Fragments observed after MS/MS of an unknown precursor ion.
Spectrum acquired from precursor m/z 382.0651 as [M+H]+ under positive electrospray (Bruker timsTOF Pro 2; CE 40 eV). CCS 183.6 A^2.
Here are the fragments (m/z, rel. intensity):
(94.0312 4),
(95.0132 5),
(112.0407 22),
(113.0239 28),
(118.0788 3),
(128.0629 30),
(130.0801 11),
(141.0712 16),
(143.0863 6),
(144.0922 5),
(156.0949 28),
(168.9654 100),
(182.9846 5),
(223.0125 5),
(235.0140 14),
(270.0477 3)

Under [M+H]+, neutral M equals 382.0651 - 1.0073 = 381.0578 Da.
Elemental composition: C17H20BrNO4, +0.7 ppm, RDBE 8.
MS2 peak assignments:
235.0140 C12H12Br+, loss of C5H9NO4
168.9654 C7H6Br+, loss of C10H15NO4
156.0949 C12H12+, loss of C5H9BrNO4
141.0712 C11H9+, loss of C6H12BrNO4
130.0801 C10H10+, loss of C7H11BrNO4
113.0239 C5H5O3+, loss of C12H16BrNO
112.0407 C5H6NO2+, loss of C12H15BrO2
Possible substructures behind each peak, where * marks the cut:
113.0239 *C(=O)C1CC1C(=O)O
112.0407 *NC(=O)C1CC1C(*)=O
Record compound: 2-({[4-(4-bromophenyl)oxan-4-yl]methyl}carbamoyl)cyclopropane-1-carboxylic acid [C17H20BrNO4] O=C(O)C1CC1C(=O)NCC1(c2ccc(Br)cc2)CCOCC1
